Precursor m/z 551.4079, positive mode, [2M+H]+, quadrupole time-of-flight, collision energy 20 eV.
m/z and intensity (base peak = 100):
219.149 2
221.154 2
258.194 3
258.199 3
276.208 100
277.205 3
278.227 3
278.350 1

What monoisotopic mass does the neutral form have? 275.1998. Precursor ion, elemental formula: C32H51N6O2+. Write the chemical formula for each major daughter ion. 276.208 C16H26N3O+, 258.199 C16H24N3+. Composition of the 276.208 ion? C16H26N3O+. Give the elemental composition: C16H25N3O. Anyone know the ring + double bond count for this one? 6. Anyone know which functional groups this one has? amide; tertiary amine; pyridine; piperazine. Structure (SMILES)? CC(C)c1cccc(C(=O)N2CC(C)N(C)C(C)C2)n1.
